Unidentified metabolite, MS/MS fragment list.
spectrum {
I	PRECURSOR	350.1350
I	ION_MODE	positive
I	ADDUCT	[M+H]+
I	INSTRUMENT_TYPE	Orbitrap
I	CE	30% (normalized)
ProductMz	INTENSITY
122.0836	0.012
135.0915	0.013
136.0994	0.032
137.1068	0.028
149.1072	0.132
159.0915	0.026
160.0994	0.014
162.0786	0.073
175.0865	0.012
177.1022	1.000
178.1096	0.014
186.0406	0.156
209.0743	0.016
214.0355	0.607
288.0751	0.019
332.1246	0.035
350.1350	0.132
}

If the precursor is [M+H]+, then M = 350.1350 - 1.0073 = 349.1277 Da.
Accurate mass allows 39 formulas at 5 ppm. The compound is C17H23N3OS2 (-1.5 ppm, 8 rings plus double bonds).
Working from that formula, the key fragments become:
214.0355 C9H12NOS2+, loss of C8H12N2
186.0406 C8H12NS2+, loss of C9H12N2O
177.1022 C10H13N2O+, loss of C7H11NS2
162.0786 C9H10N2O+, loss of C8H14NS2
149.1072 C9H13N2+, loss of C8H11NOS2
Cleaved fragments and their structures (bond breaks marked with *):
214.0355 *C(=O)CSc1nc(C(C)(C)C)cs1
186.0406 *CSc1nc(C(C)(C)C)cs1
177.1022 *CC(=O)Nc1ccc(N(C)C)cc1
162.0786 *C(=O)Nc1ccc(N(C)C)cc1
The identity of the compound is CN(C)c1ccc(NC(=O)CSc2nc(C(C)(C)C)cs2)cc1, formula C17H23N3OS2.
